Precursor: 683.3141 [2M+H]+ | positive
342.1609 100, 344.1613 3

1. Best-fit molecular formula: C22H19N3O
2. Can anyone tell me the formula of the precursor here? C44H39N6O2+
3. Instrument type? Bruker timsTOF Pro 2
4. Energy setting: 20 eV
5. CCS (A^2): 245.6
